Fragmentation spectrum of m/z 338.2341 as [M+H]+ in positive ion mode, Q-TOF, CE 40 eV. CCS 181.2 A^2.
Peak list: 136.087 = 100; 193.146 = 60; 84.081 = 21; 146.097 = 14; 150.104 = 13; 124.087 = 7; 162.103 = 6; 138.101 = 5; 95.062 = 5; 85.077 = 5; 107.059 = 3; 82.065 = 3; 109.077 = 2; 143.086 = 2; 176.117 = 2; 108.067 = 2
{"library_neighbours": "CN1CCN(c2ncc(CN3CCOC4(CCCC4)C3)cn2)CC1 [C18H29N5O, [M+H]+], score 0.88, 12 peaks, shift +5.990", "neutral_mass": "337.2266", "formula": "C20H27N5", "smiles": "c1cccc(C2CCCN2Cc2cnc(N3CCN(C)CC3)nc2)c1"}
